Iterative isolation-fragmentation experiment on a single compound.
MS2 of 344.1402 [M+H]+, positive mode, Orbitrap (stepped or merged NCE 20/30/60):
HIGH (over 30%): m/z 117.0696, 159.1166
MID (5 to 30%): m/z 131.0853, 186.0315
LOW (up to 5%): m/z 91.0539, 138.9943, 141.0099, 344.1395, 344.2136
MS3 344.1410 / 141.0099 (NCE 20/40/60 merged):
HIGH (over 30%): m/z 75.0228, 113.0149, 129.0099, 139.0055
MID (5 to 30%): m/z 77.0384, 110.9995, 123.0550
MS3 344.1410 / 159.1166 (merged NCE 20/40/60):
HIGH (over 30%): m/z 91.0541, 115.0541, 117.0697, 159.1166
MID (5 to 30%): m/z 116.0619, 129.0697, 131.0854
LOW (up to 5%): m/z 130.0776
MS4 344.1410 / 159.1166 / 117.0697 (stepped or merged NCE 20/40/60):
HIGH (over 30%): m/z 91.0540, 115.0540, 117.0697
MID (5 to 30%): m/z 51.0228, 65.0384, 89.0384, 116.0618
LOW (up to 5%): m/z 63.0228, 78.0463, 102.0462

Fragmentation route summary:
C20H23ClNO2+, minus C13H17NO gives C7H6ClO+
C20H23ClNO2+, minus C8H8ClNO2 gives C12H15+, minus C3H6 gives C9H9+
- Neutral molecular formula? C20H22ClNO2
- Can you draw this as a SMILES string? CC(NC(=O)COc1ccc(Cl)cc1)c1ccc2c(c1)CCCC2
